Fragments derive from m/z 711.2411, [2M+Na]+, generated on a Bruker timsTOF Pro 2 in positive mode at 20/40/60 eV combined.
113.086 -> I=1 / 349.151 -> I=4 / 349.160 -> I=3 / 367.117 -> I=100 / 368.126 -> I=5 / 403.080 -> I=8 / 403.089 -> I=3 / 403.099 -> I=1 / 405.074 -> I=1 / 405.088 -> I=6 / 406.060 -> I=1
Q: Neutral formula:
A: C20H16N4O2
Q: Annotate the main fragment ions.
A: 367.117 C20H16N4NaO2+
Q: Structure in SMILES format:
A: Cc1cc(C(=O)Nc2cc(-c3ccccc3)nn2-c2ccccc2)on1
